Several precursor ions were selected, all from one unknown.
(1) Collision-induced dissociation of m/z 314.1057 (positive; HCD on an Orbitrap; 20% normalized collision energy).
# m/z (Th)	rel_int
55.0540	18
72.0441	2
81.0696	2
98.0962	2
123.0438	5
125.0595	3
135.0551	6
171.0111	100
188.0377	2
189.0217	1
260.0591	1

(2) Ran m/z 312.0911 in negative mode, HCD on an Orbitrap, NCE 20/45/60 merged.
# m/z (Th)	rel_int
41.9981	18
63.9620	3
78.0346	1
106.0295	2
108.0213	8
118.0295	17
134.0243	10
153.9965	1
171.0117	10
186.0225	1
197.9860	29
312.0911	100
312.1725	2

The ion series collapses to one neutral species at 313.0984 from 314.1057 as [M+H]+; 313.0984 from 312.0911 as [M-H]-.
1. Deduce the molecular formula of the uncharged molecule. C14H19NO5S
2. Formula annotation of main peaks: from the [M+H]+ precursor, 171.0111 C7H7O3S+, 123.0438 C7H7O2+, 55.0540 C4H7+
3. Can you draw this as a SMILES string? CC(OCC1CC1)C(=O)NS(=O)(=O)c1ccc(OC)cc1
